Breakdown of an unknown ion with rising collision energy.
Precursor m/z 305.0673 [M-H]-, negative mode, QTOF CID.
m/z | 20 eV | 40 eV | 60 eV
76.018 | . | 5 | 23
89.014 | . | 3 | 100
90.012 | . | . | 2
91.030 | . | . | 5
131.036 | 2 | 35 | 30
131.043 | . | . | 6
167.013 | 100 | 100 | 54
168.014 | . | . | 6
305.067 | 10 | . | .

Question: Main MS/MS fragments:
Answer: 167.013 C6H4ClN4-; 131.036 C6H3N4-
Question: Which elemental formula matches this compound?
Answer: C11H11ClN8O
Question: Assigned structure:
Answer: O=C(NCc1nncn1C)Nc1nc2cc(Cl)ccn2n1
